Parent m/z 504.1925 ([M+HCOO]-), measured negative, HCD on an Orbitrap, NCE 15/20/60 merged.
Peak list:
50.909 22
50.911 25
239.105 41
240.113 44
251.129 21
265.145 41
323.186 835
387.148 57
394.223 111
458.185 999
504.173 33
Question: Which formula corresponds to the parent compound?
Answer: C22H29N5O4S
Question: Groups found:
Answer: aniline nitrogen, urea, benzene ring, morpholine, pyrimidine
Question: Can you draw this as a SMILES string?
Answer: CCNC(=O)Nc1ccc(-c2nc(N3CCOCC3C)c3c(n2)C(C)(C)S(=O)(=O)C3)cc1
